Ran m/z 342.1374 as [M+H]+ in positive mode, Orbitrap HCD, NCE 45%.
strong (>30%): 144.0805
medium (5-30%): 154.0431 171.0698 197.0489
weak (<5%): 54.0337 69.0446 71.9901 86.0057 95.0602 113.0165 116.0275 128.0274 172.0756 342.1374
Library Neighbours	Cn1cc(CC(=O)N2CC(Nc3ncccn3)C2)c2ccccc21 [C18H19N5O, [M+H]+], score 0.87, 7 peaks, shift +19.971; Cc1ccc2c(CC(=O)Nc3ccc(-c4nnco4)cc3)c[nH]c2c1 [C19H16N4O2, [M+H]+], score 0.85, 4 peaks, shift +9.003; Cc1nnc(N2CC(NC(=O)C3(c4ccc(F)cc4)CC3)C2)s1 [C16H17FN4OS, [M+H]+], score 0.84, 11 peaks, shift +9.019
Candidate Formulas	C19H20ClN3O (+1.9 ppm), C17H19N5OS (-2.7 ppm), C12H22F2N3O4P (-4.3 ppm); 27 CHNOPSFCl formulas within 5 ppm
Formula	C17H19N5OS
Rdbe	11
Smiles	N(C(=O)Cc1cn(C)c2ccccc12)C1CN(c2nnc(C)s2)C1
